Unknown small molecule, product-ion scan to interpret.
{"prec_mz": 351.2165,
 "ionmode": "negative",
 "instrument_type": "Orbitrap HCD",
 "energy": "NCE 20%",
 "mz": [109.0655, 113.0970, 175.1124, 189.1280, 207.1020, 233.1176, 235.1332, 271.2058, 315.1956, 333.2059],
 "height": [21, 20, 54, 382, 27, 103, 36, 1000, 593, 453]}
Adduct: [M-H]-
Neutral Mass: 352.2250
Precursor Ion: C20H31O5-
Fragments: 333.2059 C20H29O4-; 315.1956 C20H27O3-; 271.2058 C19H27O-; 235.1332 C14H19O3-; 233.1176 C14H17O3-; 189.1280 C13H17O-; 175.1124 C12H15O-
Neutral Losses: H2O (water) to 333.2059, H4O2 (two waters) to 315.1956
Formula: C20H32O5
Rdbe: 5
Class: Eicosanoids
Groups: carboxylic acid; ketone; alcohol
Smiles: CCCCCC(O)C=CC1C(O)CC(=O)C1CC=CCCCC(=O)O
Name: Prostaglandin E2
